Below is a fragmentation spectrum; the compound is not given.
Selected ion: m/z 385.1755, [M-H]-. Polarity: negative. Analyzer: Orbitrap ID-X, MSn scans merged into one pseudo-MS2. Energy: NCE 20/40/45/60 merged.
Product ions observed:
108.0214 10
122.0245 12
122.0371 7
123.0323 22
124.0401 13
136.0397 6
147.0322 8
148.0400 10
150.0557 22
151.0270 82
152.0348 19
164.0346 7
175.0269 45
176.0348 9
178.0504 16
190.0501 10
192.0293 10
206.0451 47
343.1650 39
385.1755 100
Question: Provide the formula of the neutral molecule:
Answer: C21H26N2O5
Question: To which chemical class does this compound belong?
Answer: Benzoxazinones
Question: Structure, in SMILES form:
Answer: c1(OC)ccc(CC(C)(C)NCC(O)c2cc(O)cc3c2OCC(=O)N3)cc1
Question: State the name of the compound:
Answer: Olodaterol
